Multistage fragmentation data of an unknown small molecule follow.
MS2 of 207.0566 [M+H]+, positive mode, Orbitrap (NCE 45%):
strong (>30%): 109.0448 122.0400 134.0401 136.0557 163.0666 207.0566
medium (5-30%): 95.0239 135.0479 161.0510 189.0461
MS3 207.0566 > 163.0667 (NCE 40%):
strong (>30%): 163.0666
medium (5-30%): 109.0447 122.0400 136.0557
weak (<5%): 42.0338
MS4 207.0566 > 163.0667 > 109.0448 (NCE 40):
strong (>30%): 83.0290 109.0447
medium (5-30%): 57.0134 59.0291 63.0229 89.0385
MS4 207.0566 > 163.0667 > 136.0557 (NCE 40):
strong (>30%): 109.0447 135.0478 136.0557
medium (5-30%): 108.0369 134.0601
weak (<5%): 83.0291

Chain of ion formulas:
C10H8FN2O2+ -(CO2)-> C9H8FN2+ -(C2H2N2)-> C7H6F+
C10H8FN2O2+ -(CO2)-> C9H8FN2+ -(CHN)-> C8H7FN+
Formula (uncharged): C10H7FN2O2
Any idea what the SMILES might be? O=C(O)c1cncn1-c1ccc(F)cc1
